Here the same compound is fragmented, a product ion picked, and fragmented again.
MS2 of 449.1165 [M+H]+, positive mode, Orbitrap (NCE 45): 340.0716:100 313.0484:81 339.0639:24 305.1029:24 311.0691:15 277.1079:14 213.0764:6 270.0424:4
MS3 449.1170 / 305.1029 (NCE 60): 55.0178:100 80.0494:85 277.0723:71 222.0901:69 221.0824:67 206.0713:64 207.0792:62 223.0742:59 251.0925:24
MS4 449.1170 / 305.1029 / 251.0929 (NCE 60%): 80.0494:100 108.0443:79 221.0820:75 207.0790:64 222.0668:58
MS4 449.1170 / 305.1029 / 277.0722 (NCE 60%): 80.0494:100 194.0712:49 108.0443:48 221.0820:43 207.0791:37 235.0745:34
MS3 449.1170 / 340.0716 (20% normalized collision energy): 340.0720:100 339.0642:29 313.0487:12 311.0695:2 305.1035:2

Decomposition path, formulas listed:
C24H19ClFN4O2+, minus C7H6ClF gives C17H13N4O2+, minus C3H2O gives C14H11N4O+
C24H19ClFN4O2+, minus C7H6ClF gives C17H13N4O2+, minus C2H4 gives C15H9N4O2+
C24H19ClFN4O2+, minus C7H6F gives C17H13ClN4O2+
Q: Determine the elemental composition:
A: C24H18ClFN4O2
Q: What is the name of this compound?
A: Allitinib
Q: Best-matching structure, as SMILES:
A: C=CC(=O)Nc1ccc2ncnc(Nc3ccc(OCc4cccc(F)c4)c(Cl)c3)c2c1
